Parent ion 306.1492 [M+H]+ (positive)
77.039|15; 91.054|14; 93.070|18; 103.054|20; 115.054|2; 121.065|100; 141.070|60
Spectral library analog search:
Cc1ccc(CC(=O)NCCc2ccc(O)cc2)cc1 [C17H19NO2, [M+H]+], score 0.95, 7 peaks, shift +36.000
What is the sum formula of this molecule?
C20H19NO2
Annotate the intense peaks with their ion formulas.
141.070 C11H9+; 121.065 C8H9O+; 103.054 C8H7+; 93.070 C7H9+; 77.039 C6H5+
Suggested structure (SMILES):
O=C(Cc1cccc2ccccc12)NCCc1ccc(O)cc1
Instrument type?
Bruker timsTOF Pro 2
CE:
40 eV
Collision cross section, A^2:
170.2
